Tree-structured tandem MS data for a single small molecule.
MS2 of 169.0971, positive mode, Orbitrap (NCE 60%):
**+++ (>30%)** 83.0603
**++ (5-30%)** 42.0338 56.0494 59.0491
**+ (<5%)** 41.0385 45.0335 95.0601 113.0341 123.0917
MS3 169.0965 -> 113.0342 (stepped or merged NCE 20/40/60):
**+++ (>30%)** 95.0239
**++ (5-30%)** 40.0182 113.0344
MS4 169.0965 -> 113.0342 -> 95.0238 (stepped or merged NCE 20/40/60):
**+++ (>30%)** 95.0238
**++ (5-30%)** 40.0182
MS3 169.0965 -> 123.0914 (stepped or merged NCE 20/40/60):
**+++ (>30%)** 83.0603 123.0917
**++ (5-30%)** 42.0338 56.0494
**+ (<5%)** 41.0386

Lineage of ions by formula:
C8H13N2O2+ -(C4H8)-> C4H5N2O2+ -(H2O)-> C4H3N2O+
C8H13N2O2+ -(CH2O2)-> C7H11N2+
Q: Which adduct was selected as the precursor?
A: [M+H]+
Q: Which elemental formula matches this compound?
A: C8H12N2O2
Q: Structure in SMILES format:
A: Cc1ccn(C(C)(C)C(=O)O)n1
